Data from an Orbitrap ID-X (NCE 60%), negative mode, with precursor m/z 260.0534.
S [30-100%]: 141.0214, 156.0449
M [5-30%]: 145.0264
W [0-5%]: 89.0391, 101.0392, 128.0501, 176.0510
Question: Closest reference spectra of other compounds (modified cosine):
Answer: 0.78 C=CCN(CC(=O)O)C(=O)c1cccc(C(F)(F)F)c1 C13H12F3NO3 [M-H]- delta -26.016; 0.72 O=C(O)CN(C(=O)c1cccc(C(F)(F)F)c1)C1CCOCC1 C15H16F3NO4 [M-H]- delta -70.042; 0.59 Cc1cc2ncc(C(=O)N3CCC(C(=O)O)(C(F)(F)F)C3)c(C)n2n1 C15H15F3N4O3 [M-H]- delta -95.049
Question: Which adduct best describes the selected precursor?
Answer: [M-H]-
Question: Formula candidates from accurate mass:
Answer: C7H9F2N7S (-0.6 ppm), C8H15Cl2F2N3 (-1.7 ppm), C11H10F3NO3 (-2.3 ppm), C8H11N3O7 (+3.7 ppm); 16 CHNOPSFCl formulas within 5 ppm
Question: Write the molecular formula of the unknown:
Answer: C11H10F3NO3
Question: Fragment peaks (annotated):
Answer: 156.0449 C10H6NO-; 145.0264 C7H4F3-
Question: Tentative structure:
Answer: CN(CC(=O)O)C(=O)c1cccc(C(F)(F)F)c1
